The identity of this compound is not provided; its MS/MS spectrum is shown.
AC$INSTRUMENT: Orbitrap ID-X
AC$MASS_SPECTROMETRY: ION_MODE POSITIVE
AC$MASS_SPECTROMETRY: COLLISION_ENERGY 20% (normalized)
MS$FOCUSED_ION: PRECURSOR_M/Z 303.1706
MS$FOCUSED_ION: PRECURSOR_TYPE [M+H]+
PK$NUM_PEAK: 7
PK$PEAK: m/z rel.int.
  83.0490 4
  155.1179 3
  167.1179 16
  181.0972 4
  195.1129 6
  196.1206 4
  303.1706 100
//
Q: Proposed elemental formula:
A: C17H22N2O3
Q: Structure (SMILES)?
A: Cc1ccccc1OCC(=O)NN=C1CC(=O)CC(C)(C)C1
